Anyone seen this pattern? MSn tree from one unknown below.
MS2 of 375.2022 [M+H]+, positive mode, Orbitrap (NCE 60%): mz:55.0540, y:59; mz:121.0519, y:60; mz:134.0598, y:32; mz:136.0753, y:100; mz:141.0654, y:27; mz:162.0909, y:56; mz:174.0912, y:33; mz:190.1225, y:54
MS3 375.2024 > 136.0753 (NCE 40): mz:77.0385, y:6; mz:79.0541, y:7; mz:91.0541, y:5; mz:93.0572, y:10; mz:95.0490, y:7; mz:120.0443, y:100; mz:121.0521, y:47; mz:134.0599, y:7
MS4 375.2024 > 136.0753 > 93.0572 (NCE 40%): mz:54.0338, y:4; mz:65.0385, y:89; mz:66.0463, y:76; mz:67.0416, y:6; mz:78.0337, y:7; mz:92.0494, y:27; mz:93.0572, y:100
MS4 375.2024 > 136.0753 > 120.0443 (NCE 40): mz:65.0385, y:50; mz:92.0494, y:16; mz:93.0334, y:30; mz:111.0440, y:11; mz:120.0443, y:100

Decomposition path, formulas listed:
C19H27N4O4+ -(C11H17N3O3)-> C8H10NO+ -(C2H3O)-> C6H7N+
C19H27N4O4+ -(C11H17N3O3)-> C8H10NO+ -(CH4)-> C7H6NO+
What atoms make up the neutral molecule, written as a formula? C19H26N4O4. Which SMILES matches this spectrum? COc1ccccc1N1CCC(NC(=O)CN2C(=O)NC(C)(C)C2=O)CC1.
